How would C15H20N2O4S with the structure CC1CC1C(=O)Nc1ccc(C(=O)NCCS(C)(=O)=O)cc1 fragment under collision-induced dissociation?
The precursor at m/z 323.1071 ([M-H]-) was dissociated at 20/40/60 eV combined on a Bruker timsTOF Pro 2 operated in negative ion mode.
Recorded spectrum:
78.9863 14 CH3O2S-
92.0508 11 C6H6N-
117.0462 8 C7H5N2-
131.0610 9 C8H7N2-
135.0567 16 C7H7N2O-
161.0720 9 C9H9N2O-
173.0855 7 C11H11NO-
199.0875 5 C12H11N2O-
213.1039 13 C13H13N2O-
217.0984 23 C12H13N2O2-
243.1155 27 C14H15N2O2-
323.1077 100 C15H19N2O4S-
CCS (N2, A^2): 186.3
